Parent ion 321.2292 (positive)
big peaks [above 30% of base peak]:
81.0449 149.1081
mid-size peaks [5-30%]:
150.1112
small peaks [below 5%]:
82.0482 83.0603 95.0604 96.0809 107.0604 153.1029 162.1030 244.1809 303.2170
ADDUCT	[M+H]+
CANDIDATE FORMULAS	C17H28N4O2 (+2.2 ppm), C15H33N2O3P (-3.0 ppm), C12H29ClN8 (+4.8 ppm), C14H32N4O2S (-8.3 ppm); 12 CHNOPSFCl formulas within 10 ppm
FORMULA	C17H28N4O2
FRAGMENTS	149.1081 C9H13N2+; 83.0603 C4H7N2+; 81.0449 C4H5N2+
GROUPS	amide, alcohol, tertiary amine, piperidine, pyrazole
SMILES	CNC(=O)CC1(O)CCCN(Cc2ccn(C3CCCC3)n2)C1
INSTRUMENT	Bruker timsTOF Pro 2
COLLISION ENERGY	40 eV
CCS	178.4
